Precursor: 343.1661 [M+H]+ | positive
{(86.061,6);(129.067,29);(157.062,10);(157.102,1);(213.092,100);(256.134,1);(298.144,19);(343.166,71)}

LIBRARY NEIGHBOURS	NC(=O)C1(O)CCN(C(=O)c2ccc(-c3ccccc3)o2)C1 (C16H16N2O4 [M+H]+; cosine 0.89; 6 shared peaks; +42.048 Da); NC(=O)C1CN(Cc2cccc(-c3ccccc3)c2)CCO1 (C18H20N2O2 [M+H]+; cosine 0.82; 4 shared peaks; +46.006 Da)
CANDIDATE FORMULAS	C16H29ClF2OS (-2.2 ppm), C10H24FN6O4P (+2.2 ppm), C19H22N2O4 (+2.5 ppm), C14H23ClN6O2 (+5.0 ppm), C14H28FO6P (-5.6 ppm); 56 CHNOPSFCl formulas within 10 ppm
FORMULA	C19H22N2O4
FRAGMENTS	298.144 C18H20NO3+, 213.092 C14H13O2+, 129.067 C5H9N2O2+
GROUPS	amide, benzene ring, morpholine, furan
SMILES	CC(C)c1cccc(-c2ccc(C(=O)N3CCOC(C(N)=O)C3)o2)c1
NAME	4-{5-[3-(propan-2-yl)phenyl]furan-2-carbonyl}morpholine-2-carboxamide
INSTRUMENT	Bruker timsTOF Pro 2
COLLISION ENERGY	20 eV
CCS	187.2
